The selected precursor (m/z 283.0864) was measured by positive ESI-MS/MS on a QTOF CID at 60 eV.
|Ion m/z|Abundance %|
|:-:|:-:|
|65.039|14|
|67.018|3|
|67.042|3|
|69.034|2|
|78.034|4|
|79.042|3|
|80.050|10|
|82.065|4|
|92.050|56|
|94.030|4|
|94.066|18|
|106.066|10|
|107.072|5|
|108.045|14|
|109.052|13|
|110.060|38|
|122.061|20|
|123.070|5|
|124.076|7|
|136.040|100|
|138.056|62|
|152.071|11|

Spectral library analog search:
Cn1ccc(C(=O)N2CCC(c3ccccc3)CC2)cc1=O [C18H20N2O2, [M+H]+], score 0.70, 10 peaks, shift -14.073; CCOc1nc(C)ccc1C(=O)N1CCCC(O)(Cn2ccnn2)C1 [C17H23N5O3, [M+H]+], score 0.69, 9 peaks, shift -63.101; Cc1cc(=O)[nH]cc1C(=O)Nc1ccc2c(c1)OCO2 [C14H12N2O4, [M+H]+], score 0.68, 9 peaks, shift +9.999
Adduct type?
[M+H]+
Predicted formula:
C11H14N4O3S
Compound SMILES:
COc1ccnc(CSc2n[nH]c(=O)n2C)c1OC
Molecule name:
3-{[(3,4-dimethoxypyridin-2-yl)methyl]sulfanyl}-4-methyl-4,5-dihydro-1H-1,2,4-triazol-5-one
